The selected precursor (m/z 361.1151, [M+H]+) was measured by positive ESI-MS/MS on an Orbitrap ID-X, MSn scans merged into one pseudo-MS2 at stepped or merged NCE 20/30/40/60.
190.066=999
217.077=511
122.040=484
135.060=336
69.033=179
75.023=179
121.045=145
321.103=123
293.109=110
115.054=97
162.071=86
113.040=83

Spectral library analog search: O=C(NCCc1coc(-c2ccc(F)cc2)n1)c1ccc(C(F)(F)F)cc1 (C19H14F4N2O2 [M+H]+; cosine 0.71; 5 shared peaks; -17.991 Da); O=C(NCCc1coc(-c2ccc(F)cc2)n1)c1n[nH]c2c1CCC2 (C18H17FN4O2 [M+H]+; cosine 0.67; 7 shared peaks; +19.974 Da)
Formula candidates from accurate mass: C18H26Cl2OS (-0.9 ppm), C15H22FN2O3PS (+1.5 ppm), C19H15F3N2O2 (-2.1 ppm), C12H21FO11 (+2.9 ppm), C11H18Cl2N10 (-4.1 ppm); 55 CHNOPSFCl formulas within 5 ppm
Best-fit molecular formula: C19H15F3N2O2
Moieties: amide, benzene ring, aryl fluoride
What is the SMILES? O=C(NCCc1coc(-c2ccc(F)cc2)n1)C(F)(F)c1ccccc1
Library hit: 2,2-difluoro-N-{2-[2-(4-fluorophenyl)-1,3-oxazol-4-yl]ethyl}-2-phenylacetamide
